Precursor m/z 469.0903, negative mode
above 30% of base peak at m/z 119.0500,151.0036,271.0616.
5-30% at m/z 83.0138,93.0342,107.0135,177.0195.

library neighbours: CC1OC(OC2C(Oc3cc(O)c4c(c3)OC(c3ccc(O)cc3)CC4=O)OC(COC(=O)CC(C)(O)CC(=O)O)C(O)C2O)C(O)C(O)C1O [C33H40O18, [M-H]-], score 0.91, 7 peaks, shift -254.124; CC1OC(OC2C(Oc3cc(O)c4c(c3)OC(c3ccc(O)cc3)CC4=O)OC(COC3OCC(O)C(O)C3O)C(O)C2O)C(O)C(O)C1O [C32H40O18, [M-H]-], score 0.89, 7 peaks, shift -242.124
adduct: [M+Cl]-
formula: C21H22O10
class: Phenylpropanoids and polyketides > Flavonoids > Flavonoid glycosides
name: Prunin
smiles: O=C1CC(c2ccc(O)cc2)Oc2cc(OC3OC(CO)C(O)C(O)C3O)cc(O)c21
reported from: Prunus avium, Prunus davidiana, Prunus persica, Viscum coloratum, among others
instrument: Orbitrap ID-X
collision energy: NCE 60%
